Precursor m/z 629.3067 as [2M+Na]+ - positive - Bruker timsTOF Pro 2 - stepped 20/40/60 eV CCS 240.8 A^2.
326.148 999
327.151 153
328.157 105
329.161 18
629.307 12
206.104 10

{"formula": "C16H21N3O3", "fragments": "326.148 C16H21N3NaO3+", "rdbe": "8"}
